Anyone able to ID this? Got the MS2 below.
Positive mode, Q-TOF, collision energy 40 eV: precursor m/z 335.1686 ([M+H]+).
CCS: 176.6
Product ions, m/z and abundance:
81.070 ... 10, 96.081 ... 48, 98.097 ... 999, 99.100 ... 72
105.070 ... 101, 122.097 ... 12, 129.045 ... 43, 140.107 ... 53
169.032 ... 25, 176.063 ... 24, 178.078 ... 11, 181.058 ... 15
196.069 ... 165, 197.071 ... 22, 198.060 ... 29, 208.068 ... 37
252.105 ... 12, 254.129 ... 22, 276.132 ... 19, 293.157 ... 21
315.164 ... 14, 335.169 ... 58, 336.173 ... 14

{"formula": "C17H20F2N4O", "smiles": "CC(=O)N1CCC(CNc2nc(C(F)F)nc3ccccc23)CC1"}
